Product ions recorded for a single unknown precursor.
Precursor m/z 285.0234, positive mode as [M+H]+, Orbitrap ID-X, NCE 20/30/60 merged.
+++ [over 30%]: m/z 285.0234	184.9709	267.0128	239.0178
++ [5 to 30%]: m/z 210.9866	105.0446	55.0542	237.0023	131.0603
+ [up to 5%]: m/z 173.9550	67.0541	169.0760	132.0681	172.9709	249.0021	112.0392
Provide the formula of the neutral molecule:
C11H13BrN2O2
Best-matching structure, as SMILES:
Brc1cccc(N2CCC(C(=O)O)CC2)n1
